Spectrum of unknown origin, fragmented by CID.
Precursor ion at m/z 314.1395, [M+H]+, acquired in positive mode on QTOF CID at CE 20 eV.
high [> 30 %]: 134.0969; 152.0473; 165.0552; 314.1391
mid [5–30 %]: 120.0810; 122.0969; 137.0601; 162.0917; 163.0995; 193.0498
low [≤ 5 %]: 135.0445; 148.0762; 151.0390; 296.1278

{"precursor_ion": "C18H20NO4+", "formula": "C18H19NO4", "smiles": "Cc1ccc(NC(=O)COc2ccc3c(c2)OCCO3)c(C)c1"}
